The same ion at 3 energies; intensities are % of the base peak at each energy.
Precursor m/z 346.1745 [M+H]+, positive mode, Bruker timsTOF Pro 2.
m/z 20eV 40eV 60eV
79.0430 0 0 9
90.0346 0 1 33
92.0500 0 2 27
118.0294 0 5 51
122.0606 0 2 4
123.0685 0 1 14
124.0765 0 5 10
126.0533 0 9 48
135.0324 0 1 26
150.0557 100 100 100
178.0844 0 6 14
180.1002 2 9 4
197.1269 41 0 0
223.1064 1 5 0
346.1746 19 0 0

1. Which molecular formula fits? C16H22F3N3O2
2. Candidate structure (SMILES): COc1ccc(CC(=O)NCC2CCCN(CC(F)(F)F)C2)nc1
